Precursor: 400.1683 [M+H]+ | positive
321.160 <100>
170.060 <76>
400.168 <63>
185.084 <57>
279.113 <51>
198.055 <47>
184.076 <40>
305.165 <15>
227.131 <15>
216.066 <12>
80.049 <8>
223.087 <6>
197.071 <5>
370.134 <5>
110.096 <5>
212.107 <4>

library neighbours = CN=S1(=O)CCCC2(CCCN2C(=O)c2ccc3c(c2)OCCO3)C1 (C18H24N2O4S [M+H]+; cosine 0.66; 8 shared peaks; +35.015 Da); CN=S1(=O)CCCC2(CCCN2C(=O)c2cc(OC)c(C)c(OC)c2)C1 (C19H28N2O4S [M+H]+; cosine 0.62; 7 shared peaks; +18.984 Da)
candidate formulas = C21H25N3O3S (-1.6 ppm), C14H22FN9O2S (+2.3 ppm), C29H21NO (-3.2 ppm), C14H30N3O6PS (+4.3 ppm); 56 CHNOPSFCl formulas within 5 ppm
formula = C21H25N3O3S
name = 7-(methylimino)-1-[3-(pyridin-2-yloxy)benzoyl]-7lambda6-thia-1-azaspiro[4.5]decan-7-one
smiles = CN=S1(=O)CCCC2(CCCN2C(=O)c2cccc(Oc3ccccn3)c2)C1
instrument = Orbitrap ID-X
collision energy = merged NCE 20/30/60
